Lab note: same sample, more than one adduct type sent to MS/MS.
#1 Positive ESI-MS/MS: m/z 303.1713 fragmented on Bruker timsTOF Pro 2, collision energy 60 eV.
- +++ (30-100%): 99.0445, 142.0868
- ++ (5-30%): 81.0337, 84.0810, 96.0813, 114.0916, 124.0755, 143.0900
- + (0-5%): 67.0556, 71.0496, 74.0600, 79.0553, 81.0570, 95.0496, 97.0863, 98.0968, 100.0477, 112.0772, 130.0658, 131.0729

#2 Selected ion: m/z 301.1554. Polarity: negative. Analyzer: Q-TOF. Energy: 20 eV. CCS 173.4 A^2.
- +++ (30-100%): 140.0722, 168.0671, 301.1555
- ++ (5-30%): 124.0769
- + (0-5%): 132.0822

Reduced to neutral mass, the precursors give 302.1640 from 303.1713 as [M+H]+; 302.1627 from 301.1554 as [M-H]-.
Neutral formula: C17H22N2O3
Assign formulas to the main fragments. from the [M-H]- precursor, 168.0671 C8H10NO3-, 140.0722 C7H10NO2-, 132.0822 C9H10N-, 124.0769 C7H10NO-
Structure, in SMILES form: C1C(C(=O)O)CCCN1CC(=O)N1c2ccccc2CC1C
